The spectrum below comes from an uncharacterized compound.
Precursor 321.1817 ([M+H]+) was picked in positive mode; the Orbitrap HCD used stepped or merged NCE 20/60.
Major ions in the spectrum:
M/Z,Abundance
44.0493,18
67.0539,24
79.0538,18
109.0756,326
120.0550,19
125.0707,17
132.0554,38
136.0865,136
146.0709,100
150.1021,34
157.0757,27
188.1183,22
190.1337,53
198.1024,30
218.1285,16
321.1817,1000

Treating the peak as [M+H]+ leaves a neutral of 321.1817 - 1.0073 = 320.1744 Da.
Mass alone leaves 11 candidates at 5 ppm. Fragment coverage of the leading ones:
C10H24N8O2S +0.4 ppm, 65%
C14H25FN2O5 -1.0 ppm, 46%
C18H20N6 -1.6 ppm, 96%
C17H24N2O4 +2.5 ppm, 49%
C15H26F2N2OS +3.2 ppm, 46%
Fragment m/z 188.1183 (C11H14N3+) is derivable from C18H20N6 only; C10H24N8O2S lacks the atoms for it.
Formula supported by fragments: C18H20N6, -1.6 ppm, RDBE 12.
Formulas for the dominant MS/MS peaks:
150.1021 C8H12N3+, loss of C10H9N3
146.0709 C8H8N3+, loss of C10H13N3
136.0865 C7H10N3+, loss of C11H11N3
132.0554 C7H6N3+, loss of C11H15N3
The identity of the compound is Cc1ccc(N2CC(N(C)c3nc4ccccc4nc3C)C2)nn1, formula C18H20N6.
